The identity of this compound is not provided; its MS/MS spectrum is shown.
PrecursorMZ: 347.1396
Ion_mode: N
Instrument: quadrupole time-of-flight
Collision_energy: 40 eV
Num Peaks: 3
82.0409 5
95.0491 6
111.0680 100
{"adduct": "[M-H]-", "formula": "C16H21ClN6O", "smiles": "Cc1n[nH]c(CNC(=O)NCC2CCN(c3ccccc3Cl)C2)n1"}
